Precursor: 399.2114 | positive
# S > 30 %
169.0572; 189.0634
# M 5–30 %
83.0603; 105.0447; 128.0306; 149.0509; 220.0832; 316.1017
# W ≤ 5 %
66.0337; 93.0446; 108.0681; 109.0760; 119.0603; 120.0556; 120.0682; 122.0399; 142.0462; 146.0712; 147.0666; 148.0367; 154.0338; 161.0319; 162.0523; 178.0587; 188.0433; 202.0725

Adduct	[M+H]+
Candidate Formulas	C18H25F3N6O (-0.2 ppm), C20H28F6O (-0.8 ppm), C14H31ClN6O5 (-0.8 ppm), C18H33F3N2S2 (+1.0 ppm), C16H30F3N4O2P (-4.3 ppm); 42 CHNOPSFCl formulas within 5 ppm
Formula	C18H25F3N6O
Fragments	189.0634 C8H8F3N2+, 169.0572 C8H7F2N2+, 83.0603 C4H7N2+
Groups	amide; pyrazole; trifluoromethyl
Smiles	Cn1cc(C2CC(C(F)(F)F)n3nc(C(=O)N(CCC)CCC)cc3N2)cn1
Instrument	Orbitrap ID-X
Collision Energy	NCE 60%
